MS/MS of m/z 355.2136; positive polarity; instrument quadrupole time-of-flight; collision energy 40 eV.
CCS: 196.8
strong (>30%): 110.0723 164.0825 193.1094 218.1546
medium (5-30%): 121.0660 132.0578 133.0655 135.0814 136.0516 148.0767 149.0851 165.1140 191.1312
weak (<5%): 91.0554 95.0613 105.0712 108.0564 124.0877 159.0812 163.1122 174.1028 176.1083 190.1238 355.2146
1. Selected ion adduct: [M+H]+
2. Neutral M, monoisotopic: 354.2056
3. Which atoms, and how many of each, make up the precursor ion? C20H27N4O2+
4. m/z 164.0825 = C8H10N3O+
5. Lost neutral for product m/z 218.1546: C6H7N3O
6. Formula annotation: C20H26N4O2
7. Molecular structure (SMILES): CCCOc1ccc2c(c1)CCN(C1CCN(c3cnn(C)c3)C1=O)C2
